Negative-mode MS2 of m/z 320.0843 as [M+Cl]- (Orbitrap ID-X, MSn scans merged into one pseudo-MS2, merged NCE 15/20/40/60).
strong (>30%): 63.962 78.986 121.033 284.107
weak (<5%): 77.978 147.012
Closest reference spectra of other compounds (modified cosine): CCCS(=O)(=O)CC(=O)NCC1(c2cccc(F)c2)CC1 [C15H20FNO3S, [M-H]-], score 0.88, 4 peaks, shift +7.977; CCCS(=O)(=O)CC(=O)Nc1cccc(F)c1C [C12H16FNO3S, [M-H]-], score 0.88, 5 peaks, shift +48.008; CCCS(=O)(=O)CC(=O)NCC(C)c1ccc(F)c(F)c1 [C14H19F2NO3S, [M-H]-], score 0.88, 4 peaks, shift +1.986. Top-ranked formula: C12H19N3O3S. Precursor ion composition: C12H19ClN3O3S-. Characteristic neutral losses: ClH (hydrogen chloride) to 284.107. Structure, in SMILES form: CC(C)S(=O)(=O)CC(=O)Nc1c2c(nn1C)CCC2.
